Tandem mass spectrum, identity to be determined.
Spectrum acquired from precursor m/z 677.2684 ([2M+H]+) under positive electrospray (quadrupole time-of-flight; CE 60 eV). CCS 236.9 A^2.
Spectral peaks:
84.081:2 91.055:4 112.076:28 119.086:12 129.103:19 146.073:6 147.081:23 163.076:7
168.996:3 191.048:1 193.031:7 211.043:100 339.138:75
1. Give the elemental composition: C16H22N2O4S
2. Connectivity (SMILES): CN1CC(NS(=O)(=O)c2cccc3c2OC(C)(C)C3)CCC1=O
3. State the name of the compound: 2,2-dimethyl-N-(1-methyl-6-oxopiperidin-3-yl)-2,3-dihydro-1-benzofuran-7-sulfonamide
